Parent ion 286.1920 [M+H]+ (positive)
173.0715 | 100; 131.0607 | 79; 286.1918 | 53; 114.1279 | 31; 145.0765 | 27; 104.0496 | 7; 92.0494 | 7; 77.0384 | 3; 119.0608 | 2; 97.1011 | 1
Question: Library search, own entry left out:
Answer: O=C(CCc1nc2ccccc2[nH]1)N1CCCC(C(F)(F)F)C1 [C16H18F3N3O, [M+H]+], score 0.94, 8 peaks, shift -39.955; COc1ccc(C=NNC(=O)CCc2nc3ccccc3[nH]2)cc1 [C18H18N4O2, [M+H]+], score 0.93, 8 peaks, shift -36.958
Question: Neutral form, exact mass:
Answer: 285.1841
Question: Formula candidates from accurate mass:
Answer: C17H23N3O (+2.1 ppm), C15H28NO2P (-3.7 ppm), C7H24FN9S (-4.3 ppm), C16H28ClNO (-4.3 ppm); 11 CHNOPSFCl formulas within 10 ppm
Question: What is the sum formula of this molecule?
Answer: C17H23N3O
Question: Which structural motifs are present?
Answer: amide, benzene ring, piperidine, imidazole
Question: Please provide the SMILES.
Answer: CCC1CCCCN1C(=O)CCc1nc2ccccc2[nH]1
Question: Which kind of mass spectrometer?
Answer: Bruker timsTOF Pro 2
Question: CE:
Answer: 20/40/60 eV combined
Question: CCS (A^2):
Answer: 172.0
